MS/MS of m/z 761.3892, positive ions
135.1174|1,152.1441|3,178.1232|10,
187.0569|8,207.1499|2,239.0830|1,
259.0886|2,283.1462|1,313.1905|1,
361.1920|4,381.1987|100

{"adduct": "[2M+H]+", "formula": "C20H26F2N2O3", "fragments": "381.1987 C20H27F2N2O3+, 187.0569 C9H9F2O2+, 178.1232 C11H16NO+", "groups": "methoxy; urea; benzene ring", "smiles": "COc1ccc(CNC(=O)N2CC3(CC=CC3)C2C(C)C)cc1OC(F)F", "name": "N-{[3-(difluoromethoxy)-4-methoxyphenyl]methyl}-1-(propan-2-yl)-2-azaspiro[3.4]oct-6-ene-2-carboxamide", "instrument": "Bruker timsTOF Pro 2", "collision_energy": "40 eV", "ccs": "267.0"}
